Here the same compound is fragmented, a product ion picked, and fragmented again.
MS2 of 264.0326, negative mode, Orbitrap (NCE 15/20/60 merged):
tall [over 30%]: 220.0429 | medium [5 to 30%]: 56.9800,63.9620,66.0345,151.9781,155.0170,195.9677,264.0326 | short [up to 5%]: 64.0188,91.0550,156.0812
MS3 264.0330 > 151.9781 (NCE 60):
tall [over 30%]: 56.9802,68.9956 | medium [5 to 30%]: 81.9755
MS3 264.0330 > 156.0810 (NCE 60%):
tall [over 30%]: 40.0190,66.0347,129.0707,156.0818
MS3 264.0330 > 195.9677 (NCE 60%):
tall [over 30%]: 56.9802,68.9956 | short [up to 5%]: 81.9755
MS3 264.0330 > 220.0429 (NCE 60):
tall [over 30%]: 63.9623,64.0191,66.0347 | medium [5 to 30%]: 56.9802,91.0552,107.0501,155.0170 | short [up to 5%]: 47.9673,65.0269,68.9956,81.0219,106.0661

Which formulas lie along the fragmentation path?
C12H10NO4S- -(CO2)-> C11H10NO2S-
Fragmented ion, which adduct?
[M-H]-
MolecularFormula:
C12H11NO4S
Propose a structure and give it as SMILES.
Cc1ccc(S(=O)(=O)n2ccc(C(=O)O)c2)cc1
